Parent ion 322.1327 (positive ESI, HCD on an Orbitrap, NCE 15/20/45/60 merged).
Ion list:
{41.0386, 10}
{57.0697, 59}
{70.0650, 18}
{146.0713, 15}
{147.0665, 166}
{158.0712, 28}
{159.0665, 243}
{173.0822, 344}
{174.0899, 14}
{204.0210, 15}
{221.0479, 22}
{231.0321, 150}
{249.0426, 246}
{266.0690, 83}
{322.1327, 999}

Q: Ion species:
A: [M+H]+
Q: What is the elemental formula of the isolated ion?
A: C14H20N5O2S+
Q: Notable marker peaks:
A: 57.0697 = butyl cation
Q: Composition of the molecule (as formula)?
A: C14H19N5O2S
Q: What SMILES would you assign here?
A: CN(CC1CN(c2ccc3nccn3n2)C1)S(=O)(=O)C1CC1
